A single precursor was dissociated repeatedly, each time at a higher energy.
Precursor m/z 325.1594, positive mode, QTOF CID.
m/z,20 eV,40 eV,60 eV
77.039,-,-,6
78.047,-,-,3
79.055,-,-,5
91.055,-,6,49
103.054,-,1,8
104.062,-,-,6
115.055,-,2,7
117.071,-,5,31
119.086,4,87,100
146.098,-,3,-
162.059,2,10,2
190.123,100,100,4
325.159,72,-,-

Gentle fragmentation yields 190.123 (C12H16NO+) as the main ion, while stronger fragmentation makes 119.086 (C9H11+) the main ion.
- What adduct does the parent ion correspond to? [M+H]+
- Dominant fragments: 190.123 C12H16NO+, 162.059 C6H12NO2S+, 119.086 C9H11+, 117.071 C9H9+, 91.055 C7H7+
- Neutral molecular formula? C16H24N2O3S
- Molecular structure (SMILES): CCc1ccccc1CC(=O)NCCN1CCS(=O)(=O)CC1
